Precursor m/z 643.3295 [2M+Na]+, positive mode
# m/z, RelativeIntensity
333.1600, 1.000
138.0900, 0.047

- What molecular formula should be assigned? C16H23FN2O3
- Index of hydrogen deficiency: 6
- Does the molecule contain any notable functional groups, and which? alcohol; urea; benzene ring; pyrrolidine; aryl fluoride
- Annotated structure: CC(COc1ccc(F)cc1)NC(=O)N1CCC(C)C1CO
- Which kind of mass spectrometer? Bruker timsTOF Pro 2
- Collision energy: 20/40/60 eV combined
- CCS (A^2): 244.3
